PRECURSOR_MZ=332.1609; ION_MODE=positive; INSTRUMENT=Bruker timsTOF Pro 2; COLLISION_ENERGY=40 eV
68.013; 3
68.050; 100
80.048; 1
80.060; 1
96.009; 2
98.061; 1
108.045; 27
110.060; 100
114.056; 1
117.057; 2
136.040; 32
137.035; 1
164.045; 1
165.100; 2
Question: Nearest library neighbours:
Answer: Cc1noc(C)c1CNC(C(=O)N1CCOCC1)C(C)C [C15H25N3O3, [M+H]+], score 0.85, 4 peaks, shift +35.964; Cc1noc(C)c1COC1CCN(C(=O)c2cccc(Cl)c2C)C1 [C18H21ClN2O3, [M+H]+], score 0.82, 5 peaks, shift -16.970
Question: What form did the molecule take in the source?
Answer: [M+H]+
Question: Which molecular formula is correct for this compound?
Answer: C17H21N3O4
Question: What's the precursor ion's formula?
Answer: C17H22N3O4+
Question: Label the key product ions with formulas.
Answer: 136.040 C7H6NO2+; 110.060 C6H8NO+; 68.050 C4H6N+
Question: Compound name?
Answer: 4-({[1-(3-cyclopropyl-1,2-oxazole-4-carbonyl)pyrrolidin-3-yl]oxy}methyl)-3,5-dimethyl-1,2-oxazole
Question: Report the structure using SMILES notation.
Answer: Cc1noc(C)c1COC1CCN(C(=O)c2conc2C2CC2)C1
